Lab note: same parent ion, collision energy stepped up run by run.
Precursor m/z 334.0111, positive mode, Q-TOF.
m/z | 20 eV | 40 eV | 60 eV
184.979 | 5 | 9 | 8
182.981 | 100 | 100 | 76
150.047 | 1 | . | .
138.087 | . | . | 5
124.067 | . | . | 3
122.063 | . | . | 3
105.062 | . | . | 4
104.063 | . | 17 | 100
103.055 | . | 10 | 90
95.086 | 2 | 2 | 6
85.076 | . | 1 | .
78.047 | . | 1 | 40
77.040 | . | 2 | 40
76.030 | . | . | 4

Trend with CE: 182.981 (C8H8Br+) dominant early, 104.063 (C8H8+) dominant late.
1. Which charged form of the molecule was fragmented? [M+H]+
2. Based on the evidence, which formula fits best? C12H16BrNO3S
3. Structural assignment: c1cc(C)c(Br)c(CNC(=O)C(C)S(C)(=O)=O)c1
